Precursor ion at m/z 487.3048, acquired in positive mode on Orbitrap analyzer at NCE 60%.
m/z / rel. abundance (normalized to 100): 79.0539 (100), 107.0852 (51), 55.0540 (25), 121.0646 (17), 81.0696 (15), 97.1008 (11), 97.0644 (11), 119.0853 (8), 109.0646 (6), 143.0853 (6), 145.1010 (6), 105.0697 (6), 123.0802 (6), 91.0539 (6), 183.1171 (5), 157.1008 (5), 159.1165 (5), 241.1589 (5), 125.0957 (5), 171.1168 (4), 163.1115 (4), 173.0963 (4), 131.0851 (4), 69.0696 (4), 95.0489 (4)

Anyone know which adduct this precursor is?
[M+H]+
Composition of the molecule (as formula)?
C29H42O6
Class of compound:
Steroids and steroid derivatives / Pregnane steroids
Molecule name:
Hydrocortisone cypionate
Proposed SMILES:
CC12CCC(=O)C=C1CCC1C2C(O)CC2(C)C1CCC2(O)C(=O)COC(=O)CCC1CCCC1
